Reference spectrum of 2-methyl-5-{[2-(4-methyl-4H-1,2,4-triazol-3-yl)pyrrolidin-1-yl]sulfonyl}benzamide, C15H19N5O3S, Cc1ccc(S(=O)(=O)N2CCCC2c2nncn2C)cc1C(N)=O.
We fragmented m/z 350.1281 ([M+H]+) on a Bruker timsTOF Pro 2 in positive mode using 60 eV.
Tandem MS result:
- +++ above 30% of base peak: 79.055 89.039 106.066 117.034 134.061
- ++ 5-30%: 77.039 84.056 105.034 107.050 116.050 144.045 150.056
- + below 5%: 91.054 119.049 133.029 151.099
CCS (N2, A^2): 171.9
